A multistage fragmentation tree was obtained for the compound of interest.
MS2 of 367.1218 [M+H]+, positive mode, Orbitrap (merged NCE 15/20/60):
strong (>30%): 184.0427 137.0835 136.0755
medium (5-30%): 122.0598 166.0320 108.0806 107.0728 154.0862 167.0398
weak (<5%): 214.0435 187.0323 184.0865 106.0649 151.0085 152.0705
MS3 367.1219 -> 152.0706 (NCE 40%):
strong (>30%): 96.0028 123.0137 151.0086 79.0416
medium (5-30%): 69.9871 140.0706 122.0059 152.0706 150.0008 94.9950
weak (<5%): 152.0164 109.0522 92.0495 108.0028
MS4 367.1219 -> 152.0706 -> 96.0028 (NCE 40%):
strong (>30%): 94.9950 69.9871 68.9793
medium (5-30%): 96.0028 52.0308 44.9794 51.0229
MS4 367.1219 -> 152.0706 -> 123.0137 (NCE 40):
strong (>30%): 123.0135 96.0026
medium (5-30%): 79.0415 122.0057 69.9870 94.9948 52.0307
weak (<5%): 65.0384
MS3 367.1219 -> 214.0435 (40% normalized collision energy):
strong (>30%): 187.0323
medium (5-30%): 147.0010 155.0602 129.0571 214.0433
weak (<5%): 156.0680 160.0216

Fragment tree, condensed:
C19H19N4O2S+ -(C8H11NO2)-> C11H8N3S+
Provide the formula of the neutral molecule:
C19H18N4O2S
Chemical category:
Sulfinylbenzimidazoles
Deduced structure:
c1(OC)ccnc(C[S+]([O-])c2nc3ccc(-n4cccc4)cc3[nH]2)c1C
